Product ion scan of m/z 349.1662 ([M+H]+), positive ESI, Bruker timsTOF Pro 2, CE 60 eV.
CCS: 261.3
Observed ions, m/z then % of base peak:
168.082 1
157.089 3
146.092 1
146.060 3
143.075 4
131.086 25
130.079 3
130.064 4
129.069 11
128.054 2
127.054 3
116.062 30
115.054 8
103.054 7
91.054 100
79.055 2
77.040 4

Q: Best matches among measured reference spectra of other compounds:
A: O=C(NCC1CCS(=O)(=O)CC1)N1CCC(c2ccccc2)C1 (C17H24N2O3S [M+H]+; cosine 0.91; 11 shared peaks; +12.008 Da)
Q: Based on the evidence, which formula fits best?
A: C20H20N4O2
Q: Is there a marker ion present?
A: 91.054 = benzyl/tropylium; 77.040 = phenyl
Q: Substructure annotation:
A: amide; benzene ring
Q: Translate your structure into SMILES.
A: CC1c2ccccc2CCN1C(=O)CCn1nnc2ccccc2c1=O
Q: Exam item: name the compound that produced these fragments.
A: 3-[3-(1-methyl-1,2,3,4-tetrahydroisoquinolin-2-yl)-3-oxopropyl]-3,4-dihydro-1,2,3-benzotriazin-4-one
